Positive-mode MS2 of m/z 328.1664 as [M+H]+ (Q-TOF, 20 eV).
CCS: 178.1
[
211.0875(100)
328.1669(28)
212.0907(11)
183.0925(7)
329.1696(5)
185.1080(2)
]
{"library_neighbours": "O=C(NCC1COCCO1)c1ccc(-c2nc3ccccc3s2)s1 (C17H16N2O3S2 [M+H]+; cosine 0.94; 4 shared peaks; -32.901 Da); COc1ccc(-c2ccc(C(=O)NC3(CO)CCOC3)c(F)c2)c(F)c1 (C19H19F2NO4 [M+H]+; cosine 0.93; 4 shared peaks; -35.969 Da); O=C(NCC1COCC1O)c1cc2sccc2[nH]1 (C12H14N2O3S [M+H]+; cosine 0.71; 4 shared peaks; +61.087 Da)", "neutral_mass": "327.1583", "candidate_formulas": "C10H23ClFN7O2 (+1.7 ppm), C18H21N3O3 (+2.5 ppm), C12H23F2N3O5 (-4.4 ppm), C9H26N7O2PS (-4.6 ppm); 36 CHNOPSFCl formulas within 10 ppm", "formula": "C18H21N3O3", "smiles": "O=C(NCC1CCOCO1)c1cnn(-c2ccccc2)c1C1CC1"}
